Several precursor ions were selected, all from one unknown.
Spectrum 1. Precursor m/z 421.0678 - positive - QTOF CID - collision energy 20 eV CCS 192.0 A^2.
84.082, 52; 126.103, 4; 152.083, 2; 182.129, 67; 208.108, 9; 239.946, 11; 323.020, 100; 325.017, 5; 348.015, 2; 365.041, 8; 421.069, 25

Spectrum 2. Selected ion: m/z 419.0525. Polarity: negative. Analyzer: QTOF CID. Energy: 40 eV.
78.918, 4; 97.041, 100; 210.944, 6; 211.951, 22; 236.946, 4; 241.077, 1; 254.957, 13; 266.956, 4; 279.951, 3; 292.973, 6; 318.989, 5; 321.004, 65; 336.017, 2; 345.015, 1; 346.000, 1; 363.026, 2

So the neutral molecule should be 420.0605 from 421.0678 as [M+H]+, 420.0598 from 419.0525 as [M-H]-.
Formula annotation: C18H18BrFN4O2. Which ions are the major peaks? from the [M-H]- precursor, 321.004 C14H11BrFN2O-, 292.973 C12H7BrFN2O-, 254.957 C9H5BrFN2O-, 211.951 C8H4BrFN-, 97.041 C4H5N2O-. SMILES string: CCc1nc(C2CCCCN2C(=O)c2cc3c(F)cc(Br)cc3[nH]2)no1.
